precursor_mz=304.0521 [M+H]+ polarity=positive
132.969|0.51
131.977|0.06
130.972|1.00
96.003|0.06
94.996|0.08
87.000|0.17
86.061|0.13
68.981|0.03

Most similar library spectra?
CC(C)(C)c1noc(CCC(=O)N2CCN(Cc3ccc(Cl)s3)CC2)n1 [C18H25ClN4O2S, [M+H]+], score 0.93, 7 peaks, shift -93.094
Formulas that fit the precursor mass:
C11H14ClN3O3S (+1.3 ppm), C14H7F2N3O3 (-2.4 ppm), C11H17Cl2F2NS (+7.1 ppm); 60 CHNOPSFCl formulas within 10 ppm
What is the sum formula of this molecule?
C11H14ClN3O3S
SMILES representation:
NC(=O)C1CN(C(=O)NCc2ccc(Cl)s2)CCO1
Which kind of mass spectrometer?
Bruker timsTOF Pro 2
CE:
60 eV
CCS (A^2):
163.6
